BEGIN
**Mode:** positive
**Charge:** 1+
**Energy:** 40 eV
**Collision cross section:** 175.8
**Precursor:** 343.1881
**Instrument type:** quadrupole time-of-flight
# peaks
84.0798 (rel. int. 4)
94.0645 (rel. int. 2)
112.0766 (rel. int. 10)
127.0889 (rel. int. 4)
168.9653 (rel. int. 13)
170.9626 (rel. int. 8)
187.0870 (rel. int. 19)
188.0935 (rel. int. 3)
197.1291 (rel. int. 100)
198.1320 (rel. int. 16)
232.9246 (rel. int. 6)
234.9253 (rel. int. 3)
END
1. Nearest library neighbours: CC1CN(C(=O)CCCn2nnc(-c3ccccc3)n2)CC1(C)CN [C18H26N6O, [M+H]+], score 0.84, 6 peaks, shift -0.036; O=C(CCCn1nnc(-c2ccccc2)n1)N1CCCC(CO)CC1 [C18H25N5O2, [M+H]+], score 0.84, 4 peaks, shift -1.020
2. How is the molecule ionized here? [M+H]+
3. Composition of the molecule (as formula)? C17H22N6O2
4. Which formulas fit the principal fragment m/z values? 197.1291 C10H17N2O2+, 112.0766 C6H10NO+, 84.0798 C5H10N+
5. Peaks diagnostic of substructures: 84.0798 = tetrahydropyridinium (piperidine type)
6. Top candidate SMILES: C1C(C(N)=O)CCCN1C(=O)CCCn1nnc(-c2ccccc2)n1
